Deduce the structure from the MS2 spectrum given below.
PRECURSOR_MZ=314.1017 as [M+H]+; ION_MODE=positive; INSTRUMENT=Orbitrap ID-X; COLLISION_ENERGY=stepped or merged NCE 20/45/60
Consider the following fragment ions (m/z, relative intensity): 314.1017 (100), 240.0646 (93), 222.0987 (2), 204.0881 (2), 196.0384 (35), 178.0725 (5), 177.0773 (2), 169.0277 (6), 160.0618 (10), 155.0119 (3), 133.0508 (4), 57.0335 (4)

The [M+H]+ assignment implies a neutral mass of 314.1017 - 1.0073 = 313.0944 Da.
Filtering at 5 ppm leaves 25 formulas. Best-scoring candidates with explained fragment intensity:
C9H19N3O7S +0.2 ppm, 86%
C12H16ClN5O3 +0.8 ppm, 100%
C11H16N5O4P +1.4 ppm, 100%
C11H24NO3PS2 +2.9 ppm, 88%
C10H12FN7O4 +3.0 ppm, 100%
C12H16ClN5O3 or C11H16N5O4P? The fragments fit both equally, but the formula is C12H16ClN5O3 (+0.8 ppm, RDBE 7).
Given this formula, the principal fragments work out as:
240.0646 C9H11ClN5O+, loss of C3H6O2
196.0384 C7H7ClN5+, loss of C5H10O3
178.0725 C7H8N5O+, loss of C5H9ClO2
169.0277 C6H6ClN4+, loss of C6H11NO3
160.0618 C7H6N5+, loss of C5H11ClO3
Here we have 3-[6-chloro-8-(4-morpholinyl)-3H-purin-3-yl]-1,2-propanediol, C12H16ClN5O3, whose SMILES is OCC(O)Cn1cnc(Cl)c2nc(N3CCOCC3)nc1-2.
